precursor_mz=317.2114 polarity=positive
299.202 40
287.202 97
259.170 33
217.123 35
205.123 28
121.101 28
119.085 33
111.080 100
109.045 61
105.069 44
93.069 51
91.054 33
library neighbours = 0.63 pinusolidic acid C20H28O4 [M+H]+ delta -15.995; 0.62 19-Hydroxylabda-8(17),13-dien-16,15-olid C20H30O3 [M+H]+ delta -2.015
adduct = [M+H-H2O]+
neutral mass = 334.2144
formula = C20H30O4
fragments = 287.202 C19H27O2+; 217.123 C14H17O2+; 111.080 C7H11O+; 105.069 C8H9+; 93.069 C7H9+
smiles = CC1=C(CCC2=CCOC2=O)C2(C)CCC(O)C(C)(CO)C2CC1
name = Deoxyandrographolide
main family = Acanthaceae
instrument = Orbitrap ID-X
collision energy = NCE 20/30/60 merged
